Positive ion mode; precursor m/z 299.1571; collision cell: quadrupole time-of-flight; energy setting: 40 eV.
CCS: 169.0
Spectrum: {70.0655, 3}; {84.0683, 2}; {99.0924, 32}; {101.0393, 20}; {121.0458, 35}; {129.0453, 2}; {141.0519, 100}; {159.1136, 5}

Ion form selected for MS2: [M+H]+. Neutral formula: C15H20F2N2O2. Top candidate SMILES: CC(c1ccc(F)cc1F)N1CCN(CCC(=O)O)CC1.
